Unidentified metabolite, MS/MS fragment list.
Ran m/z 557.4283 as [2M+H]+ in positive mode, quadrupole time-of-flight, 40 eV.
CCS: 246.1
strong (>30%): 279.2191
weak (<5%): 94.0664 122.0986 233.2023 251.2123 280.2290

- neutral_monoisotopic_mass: 278.2107
- Fragment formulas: 279.2191 C15H27N4O+
- Neutral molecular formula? C15H26N4O
- Functional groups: alcohol, tertiary amine, piperidine
- What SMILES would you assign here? C1C(n2cc(CN3CCC(O)CC3)nn2)CCC1(C)C
- Compound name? 1-{[1-(3,3-dimethylcyclopentyl)-1H-1,2,3-triazol-4-yl]methyl}piperidin-4-ol
